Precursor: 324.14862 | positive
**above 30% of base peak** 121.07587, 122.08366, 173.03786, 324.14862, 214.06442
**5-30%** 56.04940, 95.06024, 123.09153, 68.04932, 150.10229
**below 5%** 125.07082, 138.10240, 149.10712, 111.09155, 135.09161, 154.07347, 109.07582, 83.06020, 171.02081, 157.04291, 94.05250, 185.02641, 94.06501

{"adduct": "[M+H]+", "candidate_formulas": "C14H21N5O2S (-0.8 ppm), C12H23FN3O4P (+1.0 ppm), C11H22FN5O3S (-4.3 ppm); 16 CHNOPSFCl formulas within 5 ppm", "formula": "C14H21N5O2S", "precursor_ion": "C14H22N5O2S+", "fragments": "173.03786 C6H9N2O2S+, 122.08366 C7H10N2+, 121.07587 C7H9N2+", "smiles": "Cc1cnn(CC2CN(S(=O)(=O)c3c(C)nn(C)c3C)C2)c1", "name": "1,3,5-trimethyl-4-({3-[(4-methyl-1H-pyrazol-1-yl)methyl]azetidin-1-yl}sulfonyl)-1H-pyrazole", "instrument": "Orbitrap ID-X", "collision_energy": "NCE 45"}
